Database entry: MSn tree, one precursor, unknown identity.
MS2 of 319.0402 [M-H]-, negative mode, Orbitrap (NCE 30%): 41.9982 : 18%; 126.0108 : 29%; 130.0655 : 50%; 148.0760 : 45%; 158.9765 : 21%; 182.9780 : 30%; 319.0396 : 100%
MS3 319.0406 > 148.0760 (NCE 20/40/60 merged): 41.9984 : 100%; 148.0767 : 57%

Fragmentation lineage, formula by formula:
C16H13Cl2N2O- -(C7H3Cl2N)-> C9H10NO-
- Composition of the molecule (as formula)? C16H14Cl2N2O
- Structure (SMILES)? O=C(CCc1ccccc1)NN=Cc1cccc(Cl)c1Cl
